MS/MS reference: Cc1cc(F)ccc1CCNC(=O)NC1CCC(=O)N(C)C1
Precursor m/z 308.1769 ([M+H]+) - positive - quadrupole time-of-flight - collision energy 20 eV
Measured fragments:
Mass | 98.060 | 112.076 | 129.103 | 137.077 | 154.103 | 155.082 | 277.135 | 308.177
Intensity | 46 | 208 | 1000 | 128 | 52 | 71 | 132 | 623
